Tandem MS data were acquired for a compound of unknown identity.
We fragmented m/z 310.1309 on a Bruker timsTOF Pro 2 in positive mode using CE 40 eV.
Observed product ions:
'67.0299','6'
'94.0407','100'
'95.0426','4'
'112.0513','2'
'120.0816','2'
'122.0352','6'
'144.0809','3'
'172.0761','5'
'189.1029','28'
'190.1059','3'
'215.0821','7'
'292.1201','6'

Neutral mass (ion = [M+H]+): 310.1309 - 1.0073 = 309.1236 Da.
With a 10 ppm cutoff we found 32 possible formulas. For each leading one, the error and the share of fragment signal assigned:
C13H16FN5O3 -0.3 ppm, 98%
C11H18F3N5S +0.4 ppm, 95%
C14H20N3O3P -2.0 ppm, 96%
C16H15N5O2 +3.4 ppm, 96%
C13H19N5O2S -7.5 ppm, 96%
Result: C16H15N5O2 (+3.4 ppm, RDBE 12). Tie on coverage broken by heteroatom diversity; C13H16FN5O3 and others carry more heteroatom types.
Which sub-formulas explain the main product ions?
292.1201 C16H14N5O+, loss of water (H2O)
215.0821 C12H11N2O2+, loss of C4H5N3
189.1029 C11H13N2O+, loss of C5H3N3O
172.0761 C11H10NO+, loss of C5H6N4O
122.0352 C5H4N3O+, loss of C11H12N2O
94.0407 C4H4N3+, loss of C12H12N2O2
Substructure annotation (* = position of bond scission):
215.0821 *C(=O)Nc1ccc(C)c(-c2nc(C)co2)c1
189.1029 *Nc1ccc(C)c(-c2nc(C)co2)c1
172.0761 *c1ccc(C)c(-c2nc(C)co2)c1
122.0352 *C(=O)c1nccnc1N
Taken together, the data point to n1ccnc(N)c1C(=O)Nc1ccc(C)c(-c2nc(C)co2)c1 (C16H15N5O2).
